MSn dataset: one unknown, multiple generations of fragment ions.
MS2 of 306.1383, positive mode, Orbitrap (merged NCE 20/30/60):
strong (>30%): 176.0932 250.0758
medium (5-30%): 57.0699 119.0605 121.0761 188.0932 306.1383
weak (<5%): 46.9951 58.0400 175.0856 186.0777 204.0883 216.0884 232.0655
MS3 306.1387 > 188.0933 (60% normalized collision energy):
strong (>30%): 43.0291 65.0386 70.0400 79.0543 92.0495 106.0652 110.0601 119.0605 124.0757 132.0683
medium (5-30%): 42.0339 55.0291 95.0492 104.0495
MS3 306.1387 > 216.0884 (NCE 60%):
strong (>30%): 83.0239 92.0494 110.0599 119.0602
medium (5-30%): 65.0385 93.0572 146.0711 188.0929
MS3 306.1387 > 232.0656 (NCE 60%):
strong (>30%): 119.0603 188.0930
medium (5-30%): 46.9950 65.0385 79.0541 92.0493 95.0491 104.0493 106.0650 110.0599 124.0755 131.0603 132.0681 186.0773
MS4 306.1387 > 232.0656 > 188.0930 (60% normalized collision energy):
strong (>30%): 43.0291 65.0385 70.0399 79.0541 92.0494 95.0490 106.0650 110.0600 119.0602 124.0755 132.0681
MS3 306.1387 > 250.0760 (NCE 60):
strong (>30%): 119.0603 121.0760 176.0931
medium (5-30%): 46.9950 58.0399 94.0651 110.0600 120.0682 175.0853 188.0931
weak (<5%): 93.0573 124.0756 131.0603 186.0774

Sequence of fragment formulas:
C14H20N5OS+ -(C5H10OS)-> C9H10N5+
C14H20N5OS+ -(C4H10S)-> C10H10N5O+
C14H20N5OS+ -(C4H10O)-> C10H10N5S+ -(CS)-> C9H10N5+
C14H20N5OS+ -(C4H8)-> C10H12N5OS+
Question: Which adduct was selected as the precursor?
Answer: [M+H]+
Question: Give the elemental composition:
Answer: C14H19N5OS
Question: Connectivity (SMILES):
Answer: Cc1cccc(-c2nc(NC(=O)CSC(C)(C)C)n[nH]2)n1
Question: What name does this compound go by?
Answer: 2-(tert-butylsulfanyl)-N-[5-(6-methylpyridin-2-yl)-4H-1,2,4-triazol-3-yl]acetamide
